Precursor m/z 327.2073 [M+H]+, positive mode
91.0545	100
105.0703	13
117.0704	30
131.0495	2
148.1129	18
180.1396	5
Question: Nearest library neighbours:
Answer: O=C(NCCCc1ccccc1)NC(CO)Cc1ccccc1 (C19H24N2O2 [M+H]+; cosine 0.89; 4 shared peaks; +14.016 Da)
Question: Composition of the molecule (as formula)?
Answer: C20H26N2O2
Question: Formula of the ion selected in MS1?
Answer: C20H27N2O2+
Question: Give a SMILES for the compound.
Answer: COCC(Cc1ccccc1)N(C)C(=O)NCc1cccc(C)c1
Question: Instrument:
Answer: Bruker timsTOF Pro 2
Question: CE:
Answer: 40 eV
Question: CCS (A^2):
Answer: 179.6
